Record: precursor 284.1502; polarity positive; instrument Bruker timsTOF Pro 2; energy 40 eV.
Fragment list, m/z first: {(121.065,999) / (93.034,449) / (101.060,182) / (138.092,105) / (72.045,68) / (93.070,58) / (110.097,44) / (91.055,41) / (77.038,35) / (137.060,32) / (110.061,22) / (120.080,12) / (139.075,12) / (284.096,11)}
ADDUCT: [M+H]+
FORMULA: C14H21NO5
SMILES: CC1OCCOC1C(=O)NC1C2CCC(C2)C1C(=O)O
